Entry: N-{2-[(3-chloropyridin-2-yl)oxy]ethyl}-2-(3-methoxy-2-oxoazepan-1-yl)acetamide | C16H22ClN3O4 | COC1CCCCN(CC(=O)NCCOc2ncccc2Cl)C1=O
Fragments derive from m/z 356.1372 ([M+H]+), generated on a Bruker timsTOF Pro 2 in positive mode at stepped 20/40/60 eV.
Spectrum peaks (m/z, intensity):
96.082 15
98.097 12
128.108 25
156.103 15
167.119 10
184.098 15
227.140 100
